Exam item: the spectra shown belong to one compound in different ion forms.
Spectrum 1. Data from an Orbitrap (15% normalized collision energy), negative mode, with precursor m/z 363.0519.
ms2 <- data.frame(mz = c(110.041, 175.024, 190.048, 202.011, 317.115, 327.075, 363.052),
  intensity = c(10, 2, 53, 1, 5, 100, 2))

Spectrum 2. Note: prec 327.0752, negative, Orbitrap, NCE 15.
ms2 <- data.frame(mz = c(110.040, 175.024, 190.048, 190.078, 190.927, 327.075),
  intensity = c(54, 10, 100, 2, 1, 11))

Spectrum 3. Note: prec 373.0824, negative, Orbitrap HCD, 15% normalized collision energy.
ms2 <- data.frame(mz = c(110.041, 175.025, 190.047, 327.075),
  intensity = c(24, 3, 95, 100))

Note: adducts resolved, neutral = 328.0825 from 363.0519 as [M+Cl]-; 328.0825 from 327.0752 as [M-H]-; 328.0842 from 373.0824 as [M+HCOO]-.
1. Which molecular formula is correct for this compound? C15H12F4N2O2
2. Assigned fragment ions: from the [M-H]- precursor, 110.040 C6H5FN-
3. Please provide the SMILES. FC(F)(F)c1ccc(OC)c(NC(=O)Nc2ccccc2F)c1
